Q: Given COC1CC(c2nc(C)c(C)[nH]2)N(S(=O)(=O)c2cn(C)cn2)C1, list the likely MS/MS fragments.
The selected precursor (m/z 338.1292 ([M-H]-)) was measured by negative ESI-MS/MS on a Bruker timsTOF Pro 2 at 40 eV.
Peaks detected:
mzs: [133.077, 81.046, 145.008, 160.019, 131.060]
intensities: [100, 91, 84, 6, 6]
Collision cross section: 172.6
